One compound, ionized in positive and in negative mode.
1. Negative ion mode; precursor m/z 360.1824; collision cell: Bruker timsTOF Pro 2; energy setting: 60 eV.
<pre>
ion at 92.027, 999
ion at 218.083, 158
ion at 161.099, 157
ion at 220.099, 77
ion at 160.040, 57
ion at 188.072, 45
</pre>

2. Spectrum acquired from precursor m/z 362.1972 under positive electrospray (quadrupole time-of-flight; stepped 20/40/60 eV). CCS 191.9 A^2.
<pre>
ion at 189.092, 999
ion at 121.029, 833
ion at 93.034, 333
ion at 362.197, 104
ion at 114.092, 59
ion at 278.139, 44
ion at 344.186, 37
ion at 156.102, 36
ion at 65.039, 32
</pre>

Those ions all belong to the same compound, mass 361.1897 from 360.1824 as [M-H]-, 361.1899 from 362.1972 as [M+H]+.
What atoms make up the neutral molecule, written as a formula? C20H27NO5. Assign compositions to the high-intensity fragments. from the [M+H]+ precursor, 278.139 C15H20NO4+; 189.092 C12H13O2+; 121.029 C7H5O2+; 114.092 C6H12NO+; 93.034 C6H5O+. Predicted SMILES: O=C(O)CCN(C(=O)c1cccc(OC2CCCC2)c1)C1CCOCC1.
